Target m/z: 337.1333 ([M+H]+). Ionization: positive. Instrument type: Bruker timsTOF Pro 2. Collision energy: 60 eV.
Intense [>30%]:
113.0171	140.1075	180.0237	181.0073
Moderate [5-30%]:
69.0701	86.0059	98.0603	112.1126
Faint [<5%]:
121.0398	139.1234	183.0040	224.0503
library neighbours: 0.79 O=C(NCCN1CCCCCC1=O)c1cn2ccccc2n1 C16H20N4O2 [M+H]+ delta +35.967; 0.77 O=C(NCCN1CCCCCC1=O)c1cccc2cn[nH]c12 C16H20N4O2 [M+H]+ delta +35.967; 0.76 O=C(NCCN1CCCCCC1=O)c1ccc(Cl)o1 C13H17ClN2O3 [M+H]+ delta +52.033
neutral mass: 336.1256
formula: C15H20N4O3S
precursor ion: C15H21N4O3S+
smiles: O=C(NCCN1CCCCCC1=O)c1cnc2n(c1=O)CCS2
name: 5-oxo-N-[2-(2-oxoazepan-1-yl)ethyl]-2H,3H,5H-[1,3]thiazolo[3,2-a]pyrimidine-6-carboxamide
